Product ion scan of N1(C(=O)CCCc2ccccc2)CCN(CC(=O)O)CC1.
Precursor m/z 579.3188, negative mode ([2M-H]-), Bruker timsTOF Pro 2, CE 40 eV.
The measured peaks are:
Abundant (over 30%): [289.1552 [C16H21N2O3-]]
Less abundant (5 to 30%): [143.0811 [C6H11N2O2-]	143.0861]
Low abundance (up to 5%): [141.1013 [C7H13N2O-]]
CCS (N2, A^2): 244.1
